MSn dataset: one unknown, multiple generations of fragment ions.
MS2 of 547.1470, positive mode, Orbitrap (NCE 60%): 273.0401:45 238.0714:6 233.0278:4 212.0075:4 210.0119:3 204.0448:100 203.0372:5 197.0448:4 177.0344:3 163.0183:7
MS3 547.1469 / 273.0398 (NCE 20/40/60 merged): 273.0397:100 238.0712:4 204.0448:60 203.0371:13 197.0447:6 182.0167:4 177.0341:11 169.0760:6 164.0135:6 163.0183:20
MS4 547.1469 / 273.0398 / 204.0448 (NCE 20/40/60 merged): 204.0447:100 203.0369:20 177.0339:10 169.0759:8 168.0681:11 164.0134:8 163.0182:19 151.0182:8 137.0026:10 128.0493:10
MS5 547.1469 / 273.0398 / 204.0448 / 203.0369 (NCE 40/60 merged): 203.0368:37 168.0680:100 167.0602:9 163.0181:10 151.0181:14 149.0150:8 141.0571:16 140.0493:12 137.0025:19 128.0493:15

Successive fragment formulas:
C25H23ClF3N6O3+, minus C13H14N4O3 gives C12H9ClF3N2+, minus CF3 gives C11H9ClN2+, minus H gives C11H8ClN2+
Adduct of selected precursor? [M+H]+. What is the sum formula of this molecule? C25H22ClF3N6O3. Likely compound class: Carboxylic acids and derivatives / Amino acids, peptides, and analogues. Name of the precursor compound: Telotristat. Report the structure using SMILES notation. Cc1ccn(-c2cc(Cl)ccc2C(Oc2cc(-c3ccc(CC(N)C(=O)O)cc3)nc(N)n2)C(F)(F)F)n1.
